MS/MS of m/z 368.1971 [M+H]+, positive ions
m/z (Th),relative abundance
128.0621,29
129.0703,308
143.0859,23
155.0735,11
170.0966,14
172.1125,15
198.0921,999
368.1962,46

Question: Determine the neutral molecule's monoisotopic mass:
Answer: 367.1896
Question: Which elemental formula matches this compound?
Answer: C21H25N3O3
Question: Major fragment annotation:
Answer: 198.0921 C13H12NO+
Question: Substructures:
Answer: amide, lactam, benzene ring
Question: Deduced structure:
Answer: Cc1cccc(-c2ccc(C(=O)NC3C(=O)NCC34CCOCC4)n2C)c1
Question: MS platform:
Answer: Bruker timsTOF Pro 2
Question: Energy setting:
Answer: stepped 20/40/60 eV
Question: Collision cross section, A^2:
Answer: 193.8
